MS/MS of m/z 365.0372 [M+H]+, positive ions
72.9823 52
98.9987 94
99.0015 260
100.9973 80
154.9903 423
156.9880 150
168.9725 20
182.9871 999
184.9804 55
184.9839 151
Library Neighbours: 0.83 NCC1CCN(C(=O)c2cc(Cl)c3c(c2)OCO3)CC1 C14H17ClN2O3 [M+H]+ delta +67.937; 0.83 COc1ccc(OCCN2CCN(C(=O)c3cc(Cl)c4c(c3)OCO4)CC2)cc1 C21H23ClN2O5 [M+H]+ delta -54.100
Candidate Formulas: C16H13ClN2O4S (+4.0 ppm), C17H14ClFN2S2 (+7.8 ppm), C17H14ClO5P (+8.8 ppm); 170 CHNOPSFCl formulas within 10 ppm
Formula: C16H13ClN2O4S
Fragments: 98.9987 C5H4Cl+
Rdbe: 11
Groups: amide; benzene ring; thiophene; aryl chloride
Smiles: NC(=O)c1c(NC(=O)c2cc(Cl)c3c(c2)OCO3)sc2c1CCC2
Instrument: Bruker timsTOF Pro 2
Collision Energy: 60 eV
Ccs: 181.8
